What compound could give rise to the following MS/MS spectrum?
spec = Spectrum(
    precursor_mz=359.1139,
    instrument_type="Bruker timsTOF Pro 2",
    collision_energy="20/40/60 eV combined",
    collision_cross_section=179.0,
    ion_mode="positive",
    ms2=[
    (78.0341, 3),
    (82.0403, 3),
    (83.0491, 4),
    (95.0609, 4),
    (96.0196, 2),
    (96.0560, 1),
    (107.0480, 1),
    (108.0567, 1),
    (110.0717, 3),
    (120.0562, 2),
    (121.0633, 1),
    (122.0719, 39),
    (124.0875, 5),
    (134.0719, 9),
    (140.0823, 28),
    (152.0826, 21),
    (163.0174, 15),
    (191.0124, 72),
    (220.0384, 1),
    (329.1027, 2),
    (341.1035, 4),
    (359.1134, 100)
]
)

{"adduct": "[M+H]+", "formula": "C15H14F4N4O2", "smiles": "O=C(NCC1CCOC1c1ncn[nH]1)c1cc(C(F)(F)F)ccc1F"}
